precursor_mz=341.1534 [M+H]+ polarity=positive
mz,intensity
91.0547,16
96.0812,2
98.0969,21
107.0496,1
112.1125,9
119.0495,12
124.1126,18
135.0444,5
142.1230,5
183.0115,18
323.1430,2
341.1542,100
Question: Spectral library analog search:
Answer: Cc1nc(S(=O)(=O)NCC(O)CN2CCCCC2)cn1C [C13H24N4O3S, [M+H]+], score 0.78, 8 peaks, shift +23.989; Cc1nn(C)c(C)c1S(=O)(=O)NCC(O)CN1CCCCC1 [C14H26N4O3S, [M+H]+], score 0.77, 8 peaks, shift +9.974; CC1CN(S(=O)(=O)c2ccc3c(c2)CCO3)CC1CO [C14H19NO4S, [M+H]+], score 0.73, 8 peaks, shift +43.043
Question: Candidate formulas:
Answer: C16H24N2O4S (+1.3 ppm), C11H19F3N6O3 (-2.8 ppm), C8H20F4N6O4 (-6.2 ppm), C20H16N6 (+7.3 ppm); 58 CHNOPSFCl formulas within 10 ppm
Question: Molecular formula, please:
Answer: C16H24N2O4S
Question: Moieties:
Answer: alcohol; tertiary amine; sulfonamide; benzene ring; piperidine
Question: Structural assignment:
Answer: C(C(O)CNS(=O)(=O)c1cccc2c1OCC2)N1CCCCC1
Question: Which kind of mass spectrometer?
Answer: Bruker timsTOF Pro 2
Question: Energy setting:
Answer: 20/40/60 eV combined
Question: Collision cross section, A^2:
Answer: 177.4
